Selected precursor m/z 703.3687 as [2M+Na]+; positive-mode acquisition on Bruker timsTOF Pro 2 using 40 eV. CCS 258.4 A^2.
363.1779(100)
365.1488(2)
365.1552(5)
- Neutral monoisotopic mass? 340.1899
- Neutral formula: C19H24N4O2
- Structure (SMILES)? Cc1ccc2c(CC(=O)N3CCC(N4CCNC4=O)CC3)c[nH]c2c1
